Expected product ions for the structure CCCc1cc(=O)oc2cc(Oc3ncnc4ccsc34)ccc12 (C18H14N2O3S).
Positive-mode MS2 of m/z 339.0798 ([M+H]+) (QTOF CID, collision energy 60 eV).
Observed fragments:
<peaks>
> (126.002 100)
> (98.007 78)
> (131.086 61) [C10H11+]
> (70.995 33)
> (153.013 26) [C6H5N2OS+]
> (115.055 24) [C9H7+]
> (91.055 24)
> (102.047 16) [C8H6+]
> (130.042 15) [C9H6O+]
> (116.062 14) [C9H8+]
> (103.054 10) [C8H7+]
> (253.044 9) [C14H9N2OS+]
> (128.062 7) [C10H8+]
> (136.010 7) [C6H4N2S+]
> (141.070 6) [C11H9+]
> (135.986 5) [C6H2NOS+]
</peaks>
